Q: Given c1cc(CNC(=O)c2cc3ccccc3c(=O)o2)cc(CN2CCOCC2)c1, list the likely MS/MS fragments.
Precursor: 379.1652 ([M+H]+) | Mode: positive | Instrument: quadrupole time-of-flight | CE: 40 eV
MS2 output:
M [5-30%]: 117.034 121.065 193.102 207.081 219.081 221.097 231.080 236.107 249.091 264.102. S [30-100%]: 145.029 292.097.
